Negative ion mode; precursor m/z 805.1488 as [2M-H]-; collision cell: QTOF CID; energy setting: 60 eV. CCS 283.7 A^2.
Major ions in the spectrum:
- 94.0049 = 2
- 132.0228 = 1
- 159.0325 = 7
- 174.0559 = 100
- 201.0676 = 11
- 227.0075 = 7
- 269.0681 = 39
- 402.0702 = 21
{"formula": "C17H17N5O3S2", "fragments": "402.0702 C17H16N5O3S2-", "groups": "amide; methoxy; thioether; benzene ring", "smiles": "CCCSc1nnc(NC(=O)c2nn(-c3ccc(OC)cc3)ccc2=O)s1"}
